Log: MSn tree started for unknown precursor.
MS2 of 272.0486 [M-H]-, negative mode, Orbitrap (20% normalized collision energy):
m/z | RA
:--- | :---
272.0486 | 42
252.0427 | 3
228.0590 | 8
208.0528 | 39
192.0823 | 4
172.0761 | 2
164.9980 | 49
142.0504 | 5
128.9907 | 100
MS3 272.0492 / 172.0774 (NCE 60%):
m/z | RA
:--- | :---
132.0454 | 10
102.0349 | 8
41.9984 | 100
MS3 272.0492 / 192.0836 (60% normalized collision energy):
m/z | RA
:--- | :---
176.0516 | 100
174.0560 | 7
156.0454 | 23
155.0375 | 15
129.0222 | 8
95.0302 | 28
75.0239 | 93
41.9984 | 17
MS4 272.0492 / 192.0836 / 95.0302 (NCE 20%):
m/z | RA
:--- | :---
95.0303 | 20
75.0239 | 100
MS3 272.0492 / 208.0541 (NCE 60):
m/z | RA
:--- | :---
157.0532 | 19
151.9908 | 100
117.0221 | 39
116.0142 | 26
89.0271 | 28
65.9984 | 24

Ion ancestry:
C12H12ClFNO3-, minus CHClO2 gives C11H11FNO-, minus C5H7NO gives C6H4F-
- Neutral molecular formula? C12H13ClFNO3
- Structure, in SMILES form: CC(C)C(NC(=O)c1cc(Cl)ccc1F)C(=O)O
